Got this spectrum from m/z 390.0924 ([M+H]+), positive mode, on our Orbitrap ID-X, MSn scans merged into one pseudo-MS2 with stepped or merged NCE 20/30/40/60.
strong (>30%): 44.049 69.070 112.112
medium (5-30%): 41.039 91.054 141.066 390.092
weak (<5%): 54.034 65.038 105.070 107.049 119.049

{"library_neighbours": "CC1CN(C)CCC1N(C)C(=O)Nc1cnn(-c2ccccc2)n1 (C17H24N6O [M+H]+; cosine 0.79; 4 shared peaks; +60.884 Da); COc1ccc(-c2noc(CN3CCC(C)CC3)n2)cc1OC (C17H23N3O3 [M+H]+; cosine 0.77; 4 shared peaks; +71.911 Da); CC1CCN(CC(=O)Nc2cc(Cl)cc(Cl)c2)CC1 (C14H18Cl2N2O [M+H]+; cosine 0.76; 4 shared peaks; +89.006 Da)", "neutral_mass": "389.0852", "formula": "C16H24INO2", "fragments": "112.112 C7H14N+; 91.054 C7H7+; 69.070 C5H9+; 44.049 C2H6N+; 41.039 C3H5+", "name": "N-cyclopentyl-N-{2-[2-(2-iodo-4-methylphenoxy)ethoxy]ethyl}amine", "smiles": "Cc1ccc(OCCOCCNC2CCCC2)c(I)c1"}
